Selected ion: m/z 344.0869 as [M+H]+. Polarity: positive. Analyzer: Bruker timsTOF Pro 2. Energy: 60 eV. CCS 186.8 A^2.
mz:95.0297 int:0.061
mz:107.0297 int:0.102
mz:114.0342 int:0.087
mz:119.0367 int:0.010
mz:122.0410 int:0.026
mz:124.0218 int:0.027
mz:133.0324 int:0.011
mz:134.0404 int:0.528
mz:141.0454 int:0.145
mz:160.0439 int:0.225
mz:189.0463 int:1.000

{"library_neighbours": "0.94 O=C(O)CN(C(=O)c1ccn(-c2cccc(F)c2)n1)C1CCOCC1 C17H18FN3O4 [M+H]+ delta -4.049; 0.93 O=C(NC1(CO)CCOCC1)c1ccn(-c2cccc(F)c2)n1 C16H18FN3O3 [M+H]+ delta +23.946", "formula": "C17H14FN3O2S", "fragments": "189.0463 C10H6FN2O+, 95.0297 C6H4F+", "groups": "amide, benzene ring, pyrazole, aryl fluoride", "smiles": "CS(=O)c1ccc(NC(=O)c2ccn(-c3ccccc3F)n2)cc1"}
